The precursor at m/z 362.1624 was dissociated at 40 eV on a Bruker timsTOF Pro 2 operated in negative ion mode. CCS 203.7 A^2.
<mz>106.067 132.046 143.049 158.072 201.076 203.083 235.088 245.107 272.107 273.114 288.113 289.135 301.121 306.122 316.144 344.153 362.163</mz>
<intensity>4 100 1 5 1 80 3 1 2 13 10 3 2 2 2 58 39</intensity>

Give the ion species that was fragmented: [M-H]-
Theoretical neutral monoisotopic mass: 363.1695
Assign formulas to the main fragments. 344.153 C20H18N5O-, 203.083 C11H11N2O2-, 132.046 C8H6NO-
Can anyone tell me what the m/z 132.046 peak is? C8H6NO-
Neutral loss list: H2O (water) to 344.153
What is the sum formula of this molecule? C20H21N5O2
Groups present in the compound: amide, benzene ring
Enter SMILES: CCNC(=O)c1ccc(C)c(NC(=O)c2ccc(-c3ncn(C)n3)cc2)c1
